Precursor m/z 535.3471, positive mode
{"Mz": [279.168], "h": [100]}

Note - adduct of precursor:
[2M+Na]+
Candidate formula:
C13H24N2O3
Fragment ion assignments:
279.168 C13H24N2NaO3+
MS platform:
Bruker timsTOF Pro 2
Collision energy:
40 eV
Collision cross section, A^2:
220.4
